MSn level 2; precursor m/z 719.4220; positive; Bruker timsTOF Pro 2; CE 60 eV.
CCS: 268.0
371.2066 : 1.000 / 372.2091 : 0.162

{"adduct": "[2M+Na]+", "neutral_mass": "348.2161", "formula": "C18H28N4O3"}
